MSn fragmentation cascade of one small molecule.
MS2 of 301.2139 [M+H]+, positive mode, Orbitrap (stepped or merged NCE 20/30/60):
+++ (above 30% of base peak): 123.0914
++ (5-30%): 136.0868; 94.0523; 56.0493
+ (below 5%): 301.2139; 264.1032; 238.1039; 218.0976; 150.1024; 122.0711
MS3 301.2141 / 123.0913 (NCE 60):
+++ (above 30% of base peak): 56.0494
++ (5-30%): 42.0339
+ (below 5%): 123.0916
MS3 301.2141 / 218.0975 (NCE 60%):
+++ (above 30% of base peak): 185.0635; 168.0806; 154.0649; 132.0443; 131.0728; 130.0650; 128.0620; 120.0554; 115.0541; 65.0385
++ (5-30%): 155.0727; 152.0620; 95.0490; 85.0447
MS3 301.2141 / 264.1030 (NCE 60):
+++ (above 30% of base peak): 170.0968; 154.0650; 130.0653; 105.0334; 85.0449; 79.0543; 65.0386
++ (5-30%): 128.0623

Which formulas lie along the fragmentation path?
C16H25N6+, minus C9H14N4 gives C7H11N2+
{"formula": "C16H24N6", "smiles": "n1c(C)c(CN2CCN(c3ccnc(C)n3)CC2)c(C)n1C"}
